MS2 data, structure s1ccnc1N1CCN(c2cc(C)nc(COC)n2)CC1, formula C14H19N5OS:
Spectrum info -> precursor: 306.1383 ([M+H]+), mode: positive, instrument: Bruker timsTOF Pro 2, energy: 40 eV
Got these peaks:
107.061 Th / 323 <C6H7N2+>
127.033 Th / 319 <C5H7N2S+>
148.088 Th / 407 <C8H10N3+>
149.095 Th / 306
153.049 Th / 619 <C7H9N2S+>
180.114 Th / 1000 <C9H14N3O+>
206.129 Th / 192 <C11H16N3O+>
306.138 Th / 184 <C14H20N5OS+>
